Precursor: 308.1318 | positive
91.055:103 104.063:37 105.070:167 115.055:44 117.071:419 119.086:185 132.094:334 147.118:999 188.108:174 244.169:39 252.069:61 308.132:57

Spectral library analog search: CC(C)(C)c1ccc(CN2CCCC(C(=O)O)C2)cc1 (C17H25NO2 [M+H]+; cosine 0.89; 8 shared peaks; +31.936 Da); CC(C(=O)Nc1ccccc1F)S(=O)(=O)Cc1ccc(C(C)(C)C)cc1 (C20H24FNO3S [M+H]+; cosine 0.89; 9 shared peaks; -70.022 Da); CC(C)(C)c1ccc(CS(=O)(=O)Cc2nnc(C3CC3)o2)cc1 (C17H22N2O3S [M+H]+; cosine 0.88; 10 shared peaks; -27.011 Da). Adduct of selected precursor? [M+H]+. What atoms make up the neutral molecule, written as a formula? C16H21NO3S. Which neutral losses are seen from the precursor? C4H8 (butene) to 252.069. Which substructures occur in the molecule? sulfone; benzene ring. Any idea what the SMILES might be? Cc1cc(CS(=O)(=O)Cc2ccc(C(C)(C)C)cc2)on1. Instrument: Bruker timsTOF Pro 2. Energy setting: 20/40/60 eV combined. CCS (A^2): 176.4.
